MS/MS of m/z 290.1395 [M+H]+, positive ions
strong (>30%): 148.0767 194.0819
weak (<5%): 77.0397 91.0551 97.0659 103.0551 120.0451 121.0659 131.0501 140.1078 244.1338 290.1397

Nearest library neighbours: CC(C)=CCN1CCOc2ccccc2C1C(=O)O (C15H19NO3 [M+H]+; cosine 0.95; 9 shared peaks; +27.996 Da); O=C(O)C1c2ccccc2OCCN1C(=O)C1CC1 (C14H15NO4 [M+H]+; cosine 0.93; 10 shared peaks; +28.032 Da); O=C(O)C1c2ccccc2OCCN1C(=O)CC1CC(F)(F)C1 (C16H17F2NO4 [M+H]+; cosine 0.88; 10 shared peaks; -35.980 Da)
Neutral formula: C16H19NO4
What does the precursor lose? CH2O2 (formic acid (or H2O + CO)) to 244.1338
Give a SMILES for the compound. O=C(O)C1c2ccccc2OCCN1C(=O)CC1CCC1
Instrument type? Bruker timsTOF Pro 2
Which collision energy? stepped 20/40/60 eV
Collision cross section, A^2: 165.6
